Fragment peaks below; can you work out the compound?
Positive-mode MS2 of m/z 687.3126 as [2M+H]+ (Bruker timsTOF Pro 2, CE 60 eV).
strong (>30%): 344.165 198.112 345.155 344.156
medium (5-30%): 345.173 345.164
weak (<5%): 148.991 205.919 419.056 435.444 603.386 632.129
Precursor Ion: C36H43N6O8+
Fragments: 198.112 C10H16NO3+
Formula: C18H21N3O4
Rdbe: 10
Groups: carboxylic acid, amide, benzene ring, pyrrolidine, imidazole
Smiles: CC(C(=O)N1CC2COCCC2(C(=O)O)C1)n1cnc2ccccc21
Name: (3aS,7aS)-2-[2-(1H-1,3-benzodiazol-1-yl)propanoyl]-octahydropyrano[3,4-c]pyrrole-7a-carboxylic acid
